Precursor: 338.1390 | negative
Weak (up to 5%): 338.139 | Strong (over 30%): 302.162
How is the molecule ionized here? [M+Cl]-
Possible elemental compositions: C15H21N5O2 (+0.2 ppm), C15H29NOS2 (+1.8 ppm), C12H25ClF3N3 (+2.3 ppm), C14H25NO6 (+4.7 ppm); 9 CHNOPSFCl formulas within 5 ppm
Give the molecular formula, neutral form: C15H21N5O2
Which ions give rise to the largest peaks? 302.162 C15H20N5O2-
Losses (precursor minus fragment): ClH (hydrogen chloride) to 302.162
SMILES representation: C(C)(C)(C)OC(=O)N1CCN(c2ncnc3cc[nH]c23)CC1
Instrument: Orbitrap ID-X
Energy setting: NCE 15
